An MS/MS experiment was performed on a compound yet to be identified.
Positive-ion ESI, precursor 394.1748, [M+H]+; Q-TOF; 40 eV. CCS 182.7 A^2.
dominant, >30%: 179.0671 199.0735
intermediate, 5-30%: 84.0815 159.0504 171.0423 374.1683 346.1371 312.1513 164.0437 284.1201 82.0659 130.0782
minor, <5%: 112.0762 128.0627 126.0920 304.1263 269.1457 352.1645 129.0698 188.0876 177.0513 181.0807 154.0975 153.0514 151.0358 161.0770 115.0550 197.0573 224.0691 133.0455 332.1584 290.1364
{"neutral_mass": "393.1664", "neutral_losses": "FH (hydrogen fluoride) to 374.1683", "formula": "C20H22F3N3O2", "rdbe": "10", "smiles": "CC(=O)N1CCC(C)(c2nc(C3(c4cccc(C(F)(F)F)c4)CCC3)no2)C1"}
